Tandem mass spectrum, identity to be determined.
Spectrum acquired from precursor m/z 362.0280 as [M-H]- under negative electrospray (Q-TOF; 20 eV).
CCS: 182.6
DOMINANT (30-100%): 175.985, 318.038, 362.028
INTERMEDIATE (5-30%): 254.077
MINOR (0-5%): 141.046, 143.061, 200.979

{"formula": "C15H13N3O4S2", "smiles": "c1cn(-c2ccccc2)nc1NS(=O)(=O)c1cc(C)c(C(=O)O)s1"}
